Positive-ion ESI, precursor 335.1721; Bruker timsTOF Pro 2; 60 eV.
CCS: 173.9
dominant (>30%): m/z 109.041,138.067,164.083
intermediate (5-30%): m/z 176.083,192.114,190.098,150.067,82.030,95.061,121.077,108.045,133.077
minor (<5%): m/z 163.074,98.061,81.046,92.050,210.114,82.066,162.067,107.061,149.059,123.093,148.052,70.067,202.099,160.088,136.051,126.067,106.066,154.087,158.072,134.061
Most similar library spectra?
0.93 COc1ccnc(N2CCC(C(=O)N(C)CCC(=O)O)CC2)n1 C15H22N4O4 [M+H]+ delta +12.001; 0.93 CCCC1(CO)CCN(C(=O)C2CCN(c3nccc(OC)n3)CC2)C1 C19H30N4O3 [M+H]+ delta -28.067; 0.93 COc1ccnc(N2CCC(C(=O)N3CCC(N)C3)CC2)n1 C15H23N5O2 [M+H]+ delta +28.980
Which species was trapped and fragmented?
[M+H]+
MolecularFormula:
C16H22N4O4
Main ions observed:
164.083 C8H10N3O+; 138.067 C6H8N3O+; 109.041 C5H5N2O+
Seeing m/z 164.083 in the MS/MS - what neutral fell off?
C8H13NO3
Structural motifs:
carboxylic acid, amide, methoxy, piperidine, pyrrolidine, pyrimidine
Title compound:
1-[1-(4-methoxypyrimidin-2-yl)piperidine-4-carbonyl]pyrrolidine-3-carboxylic acid
Candidate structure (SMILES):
COc1ccnc(N2CCC(C(=O)N3CCC(C(=O)O)C3)CC2)n1
